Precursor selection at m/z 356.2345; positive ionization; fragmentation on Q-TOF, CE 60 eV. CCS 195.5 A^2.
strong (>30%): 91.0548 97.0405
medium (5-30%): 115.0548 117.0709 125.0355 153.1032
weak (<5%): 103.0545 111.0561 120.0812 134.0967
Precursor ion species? [M+H]+. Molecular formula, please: C21H29N3O2. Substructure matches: amide; benzene ring; pyrazole. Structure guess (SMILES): CC(C)Cn1[nH]c(CC(=O)N2CC(c3ccccc3)(C(C)C)C2)cc1=O.
